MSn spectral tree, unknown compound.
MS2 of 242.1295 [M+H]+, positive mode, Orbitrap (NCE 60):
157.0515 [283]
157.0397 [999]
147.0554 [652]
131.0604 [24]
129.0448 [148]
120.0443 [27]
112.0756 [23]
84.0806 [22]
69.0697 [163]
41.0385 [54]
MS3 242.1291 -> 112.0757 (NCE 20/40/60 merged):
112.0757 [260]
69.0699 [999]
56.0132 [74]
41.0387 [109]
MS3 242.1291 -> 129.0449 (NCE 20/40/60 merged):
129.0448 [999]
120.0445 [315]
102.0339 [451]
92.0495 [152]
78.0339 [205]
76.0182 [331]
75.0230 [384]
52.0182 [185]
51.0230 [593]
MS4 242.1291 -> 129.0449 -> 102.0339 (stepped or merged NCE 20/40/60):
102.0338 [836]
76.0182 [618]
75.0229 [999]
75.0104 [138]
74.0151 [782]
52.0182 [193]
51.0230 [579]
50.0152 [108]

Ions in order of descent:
C14H16N3O+ -(C8H6N2)-> C6H10NO+
C14H16N3O+ -(C6H11NO)-> C8H5N2+ -(CHN)-> C7H4N+
Formula	C14H15N3O
Name	Ampalex
Smiles	O=C(c1ccc2nccnc2c1)N1CCCCC1
